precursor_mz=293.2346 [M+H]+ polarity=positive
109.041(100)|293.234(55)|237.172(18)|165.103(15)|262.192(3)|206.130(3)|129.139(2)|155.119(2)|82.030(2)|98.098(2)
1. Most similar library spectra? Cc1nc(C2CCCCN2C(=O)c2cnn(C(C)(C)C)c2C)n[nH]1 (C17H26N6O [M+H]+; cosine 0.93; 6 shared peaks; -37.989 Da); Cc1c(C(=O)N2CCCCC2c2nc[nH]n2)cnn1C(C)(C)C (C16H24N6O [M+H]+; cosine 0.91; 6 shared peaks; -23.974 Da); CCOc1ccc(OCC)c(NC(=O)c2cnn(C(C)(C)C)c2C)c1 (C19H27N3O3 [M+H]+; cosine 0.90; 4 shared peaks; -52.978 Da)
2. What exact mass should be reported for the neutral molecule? 292.2263
3. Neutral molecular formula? C16H28N4O
4. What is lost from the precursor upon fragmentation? C4H8 (butene) to 237.172
5. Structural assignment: CNCC1CCCN(C(=O)c2cnn(C(C)(C)C)c2C)C1
6. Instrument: Bruker timsTOF Pro 2
7. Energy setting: 20/40/60 eV combined
8. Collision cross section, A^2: 176.0
